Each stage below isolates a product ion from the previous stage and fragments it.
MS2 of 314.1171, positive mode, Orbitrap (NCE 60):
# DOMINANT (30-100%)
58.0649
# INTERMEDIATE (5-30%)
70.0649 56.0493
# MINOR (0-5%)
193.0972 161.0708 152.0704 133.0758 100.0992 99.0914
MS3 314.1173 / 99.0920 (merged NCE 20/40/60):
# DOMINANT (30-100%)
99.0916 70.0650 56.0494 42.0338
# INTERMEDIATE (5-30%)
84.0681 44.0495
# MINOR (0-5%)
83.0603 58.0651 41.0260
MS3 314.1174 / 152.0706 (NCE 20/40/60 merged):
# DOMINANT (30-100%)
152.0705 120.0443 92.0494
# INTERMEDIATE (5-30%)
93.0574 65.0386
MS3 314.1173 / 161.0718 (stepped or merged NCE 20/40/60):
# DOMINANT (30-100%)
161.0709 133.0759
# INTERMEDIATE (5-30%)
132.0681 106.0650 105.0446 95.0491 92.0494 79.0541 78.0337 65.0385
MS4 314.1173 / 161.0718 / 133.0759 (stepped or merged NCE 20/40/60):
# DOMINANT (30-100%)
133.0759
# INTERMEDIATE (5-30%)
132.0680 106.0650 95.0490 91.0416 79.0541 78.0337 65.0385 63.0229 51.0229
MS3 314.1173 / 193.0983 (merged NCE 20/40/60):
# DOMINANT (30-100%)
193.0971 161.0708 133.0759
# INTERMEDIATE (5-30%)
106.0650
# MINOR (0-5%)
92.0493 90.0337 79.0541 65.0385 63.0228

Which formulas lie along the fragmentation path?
C13H20N3O4S+, minus C8H9NO4S gives C5H11N2+
C13H20N3O4S+, minus C5H10N2O2S gives C8H10NO2+
ADDUCT	[M+H]+
FORMULA	C13H19N3O4S
SMILES	COC(=O)c1ccc(S(=O)(=O)N2CCN(C)CC2)nc1C
